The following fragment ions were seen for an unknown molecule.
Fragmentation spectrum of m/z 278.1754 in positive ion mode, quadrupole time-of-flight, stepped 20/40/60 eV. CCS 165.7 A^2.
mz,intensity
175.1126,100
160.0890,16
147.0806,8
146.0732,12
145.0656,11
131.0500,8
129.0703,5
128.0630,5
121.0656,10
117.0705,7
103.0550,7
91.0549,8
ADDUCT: [M+H]+
FORMULA: C16H23NO3
SMILES: c1(OC)ccc2c(c1)CCCC2CNC(=O)COCC
